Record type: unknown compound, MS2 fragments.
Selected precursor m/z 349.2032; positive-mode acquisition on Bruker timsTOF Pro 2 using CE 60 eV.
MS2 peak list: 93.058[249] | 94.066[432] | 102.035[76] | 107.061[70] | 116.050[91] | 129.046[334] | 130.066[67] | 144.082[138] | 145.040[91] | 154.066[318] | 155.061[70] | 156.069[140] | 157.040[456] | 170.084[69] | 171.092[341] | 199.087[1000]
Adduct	[M+H]+
Neutral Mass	348.1950
Precursor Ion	C21H25N4O+
Fragments	199.087 C12H11N2O+; 171.092 C11H11N2+; 157.040 C9H5N2O+; 129.046 C8H5N2+; 94.066 C6H8N+
Formula	C21H24N4O
Rdbe	12
Groups	amide, aniline nitrogen, nitrile, benzene ring, pyridine, pyrrolidine
Name	3-cyano-N-(propan-2-yl)-N-[(pyridin-3-yl)methyl]-4-(pyrrolidin-1-yl)benzamide
Smiles	CC(C)N(Cc1cccnc1)C(=O)c1ccc(N2CCCC2)c(C#N)c1
